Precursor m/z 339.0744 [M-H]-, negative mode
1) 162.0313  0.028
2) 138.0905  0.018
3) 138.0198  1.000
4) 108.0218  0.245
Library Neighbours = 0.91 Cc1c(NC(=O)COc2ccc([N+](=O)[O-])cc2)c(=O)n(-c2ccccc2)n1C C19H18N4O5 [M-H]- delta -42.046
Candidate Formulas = C12H21Cl2F3O3 (-0.9 ppm), C15H18FN2O2PS (+1.8 ppm), C16H12N4O5 (+2.7 ppm), C11H13ClN8O3 (+5.2 ppm); 98 CHNOPSFCl formulas within 10 ppm
Formula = C16H12N4O5
Groups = amide, nitro, benzene ring
Smiles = O=C(COc1ccc([N+](=O)[O-])cc1)Nc1nonc1-c1ccccc1
Instrument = Bruker timsTOF Pro 2
Collision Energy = 40 eV
Ccs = 174.2
